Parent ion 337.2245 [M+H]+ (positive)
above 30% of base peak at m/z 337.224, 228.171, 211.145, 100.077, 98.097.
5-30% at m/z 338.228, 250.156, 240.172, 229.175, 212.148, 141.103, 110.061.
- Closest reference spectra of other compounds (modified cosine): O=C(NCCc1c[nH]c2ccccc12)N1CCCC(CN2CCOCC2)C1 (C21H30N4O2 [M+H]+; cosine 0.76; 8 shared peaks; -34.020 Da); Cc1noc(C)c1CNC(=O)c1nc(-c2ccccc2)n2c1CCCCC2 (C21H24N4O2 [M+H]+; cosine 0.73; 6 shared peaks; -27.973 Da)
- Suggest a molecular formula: C17H28N4O3
- Assigned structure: Cc1noc(C)c1CNC(=O)N1CCC(CN2CCOCC2)CC1
- Annotated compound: N-[(3,5-dimethyl-1,2-oxazol-4-yl)methyl]-4-[(morpholin-4-yl)methyl]piperidine-1-carboxamide
- Which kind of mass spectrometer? Bruker timsTOF Pro 2
- Which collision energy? 20/40/60 eV combined
- Collision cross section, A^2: 170.4
